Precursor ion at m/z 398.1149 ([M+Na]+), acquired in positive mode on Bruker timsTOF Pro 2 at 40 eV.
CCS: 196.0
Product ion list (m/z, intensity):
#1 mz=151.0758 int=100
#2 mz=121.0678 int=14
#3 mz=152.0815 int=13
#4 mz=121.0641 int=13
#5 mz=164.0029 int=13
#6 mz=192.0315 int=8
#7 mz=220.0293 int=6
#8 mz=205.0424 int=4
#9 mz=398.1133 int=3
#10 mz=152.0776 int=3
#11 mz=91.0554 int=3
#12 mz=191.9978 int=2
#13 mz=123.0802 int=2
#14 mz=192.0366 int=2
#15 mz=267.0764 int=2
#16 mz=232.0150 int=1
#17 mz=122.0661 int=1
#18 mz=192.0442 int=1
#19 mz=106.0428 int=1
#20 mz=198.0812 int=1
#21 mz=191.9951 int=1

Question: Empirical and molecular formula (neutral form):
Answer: C18H21N3O4S
Question: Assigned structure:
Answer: COc1ccc(CN(C(=O)c2csc(NC(C)=O)n2)C2CC2)c(OC)c1
Question: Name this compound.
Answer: N-cyclopropyl-N-[(2,4-dimethoxyphenyl)methyl]-2-acetamido-1,3-thiazole-4-carboxamide
